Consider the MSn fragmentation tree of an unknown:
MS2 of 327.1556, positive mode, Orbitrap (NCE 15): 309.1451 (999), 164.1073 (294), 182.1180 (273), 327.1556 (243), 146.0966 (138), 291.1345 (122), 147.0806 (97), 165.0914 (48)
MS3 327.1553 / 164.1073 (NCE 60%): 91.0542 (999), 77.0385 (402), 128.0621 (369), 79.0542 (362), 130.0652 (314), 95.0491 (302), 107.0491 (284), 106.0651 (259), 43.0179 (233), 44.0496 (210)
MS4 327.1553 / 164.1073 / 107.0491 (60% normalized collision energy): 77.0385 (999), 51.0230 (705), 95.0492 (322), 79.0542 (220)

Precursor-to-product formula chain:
C15H23N2O6+, minus C5H9NO5 gives C10H14NO+, minus C3H7N gives C7H7O+
1. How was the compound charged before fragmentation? [M+H]+
2. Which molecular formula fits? C15H22N2O6
3. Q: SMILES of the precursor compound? OC(C(C)NC(=O)C(N)CC(O)C(=O)O)C12CC1CC=CC2=O
